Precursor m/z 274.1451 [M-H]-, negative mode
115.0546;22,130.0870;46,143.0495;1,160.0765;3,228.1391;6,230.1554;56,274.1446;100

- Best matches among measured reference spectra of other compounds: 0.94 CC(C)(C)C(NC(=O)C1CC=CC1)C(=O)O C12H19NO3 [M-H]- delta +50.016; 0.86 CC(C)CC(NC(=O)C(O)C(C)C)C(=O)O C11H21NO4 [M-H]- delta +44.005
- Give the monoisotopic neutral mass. 275.1521
- Elemental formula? C16H21NO3
- Fragmentation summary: 230.1554 C15H20NO-; 228.1391 C15H18NO-; 130.0870 C6H12NO2-; 115.0546 C9H7-
- Propose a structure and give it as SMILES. CC(C)CC(NC(=O)C1Cc2ccccc2C1)C(=O)O
- Assigned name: (2S)-2-[(2,3-dihydro-1H-inden-2-yl)formamido]-4-methylpentanoic acid
- Instrument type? Bruker timsTOF Pro 2
- Energy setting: 20/40/60 eV combined
- Collision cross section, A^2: 174.8
